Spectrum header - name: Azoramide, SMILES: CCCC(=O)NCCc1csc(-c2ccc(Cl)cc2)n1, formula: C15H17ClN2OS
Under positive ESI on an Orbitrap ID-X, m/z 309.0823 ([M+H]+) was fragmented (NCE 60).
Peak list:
**>30%** 85.0104	210.0143 [C10H9ClNS+]	222.0143 [C11H9ClNS+]
**5-30%** 41.0385 [C3H5+]	43.0541 [C3H7+]	44.9793	71.0489 [C4H7O+]	138.0104	154.9717
